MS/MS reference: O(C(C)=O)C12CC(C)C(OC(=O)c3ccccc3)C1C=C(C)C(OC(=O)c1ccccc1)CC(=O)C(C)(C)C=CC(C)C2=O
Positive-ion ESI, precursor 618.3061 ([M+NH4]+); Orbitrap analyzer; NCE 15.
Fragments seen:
"Ion m/z","RA","annotation"
"479.2431","27","C29H35O6+"
"409.2387","6","C26H33O4+"
"315.1960","34","C20H27O3+"
"297.1855","100","C20H25O2+"
"287.2013","6",""
"269.1904","44",""
"175.1120","5",""
"105.0334","13","C7H5O+"
